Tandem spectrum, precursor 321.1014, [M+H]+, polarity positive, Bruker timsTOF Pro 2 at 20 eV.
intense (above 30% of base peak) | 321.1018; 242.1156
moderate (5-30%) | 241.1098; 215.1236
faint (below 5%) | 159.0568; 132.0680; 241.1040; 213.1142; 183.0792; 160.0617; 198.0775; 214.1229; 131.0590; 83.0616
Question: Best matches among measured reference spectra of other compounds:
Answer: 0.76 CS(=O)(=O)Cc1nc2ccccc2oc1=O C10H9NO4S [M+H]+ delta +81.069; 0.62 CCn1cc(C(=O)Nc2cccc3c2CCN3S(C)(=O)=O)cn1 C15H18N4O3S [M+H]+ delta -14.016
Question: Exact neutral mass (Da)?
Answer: 320.0943
Question: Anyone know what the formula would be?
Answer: C14H16N4O3S
Question: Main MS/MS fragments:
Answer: 242.1156 C13H14N4O+; 241.1098 C13H13N4O+; 159.0568 C9H7N2O+
Question: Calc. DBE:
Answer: 9
Question: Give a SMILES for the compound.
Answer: c1ccc2c(c1NC(=O)c1ccnn1C)CCN2S(C)(=O)=O
